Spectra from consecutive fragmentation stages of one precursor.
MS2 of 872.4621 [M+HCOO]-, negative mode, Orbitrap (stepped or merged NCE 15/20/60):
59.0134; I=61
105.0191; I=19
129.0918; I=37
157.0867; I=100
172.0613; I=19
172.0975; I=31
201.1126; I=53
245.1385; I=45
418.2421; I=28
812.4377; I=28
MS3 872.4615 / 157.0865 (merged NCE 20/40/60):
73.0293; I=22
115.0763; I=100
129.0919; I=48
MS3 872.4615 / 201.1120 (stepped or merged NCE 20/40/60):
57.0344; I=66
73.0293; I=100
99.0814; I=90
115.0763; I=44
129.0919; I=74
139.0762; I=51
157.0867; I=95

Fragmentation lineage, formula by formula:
C43H70NO17-, minus C35H57NO14 gives C8H13O3-
C43H70NO17-, minus C33H53NO13 gives C10H17O4-
Formula	C42H69NO15
Class	Organooxygen compounds / Carbohydrates and carbohydrate conjugates
Name	josamycin
Smiles	COC1C(OC(C)=O)CC(=O)OC(C)CC=CC=CC(O)C(C)CC(CC=O)C1OC1OC(C)C(OC2CC(C)(O)C(OC(=O)CC(C)C)C(C)O2)C(N(C)C)C1O
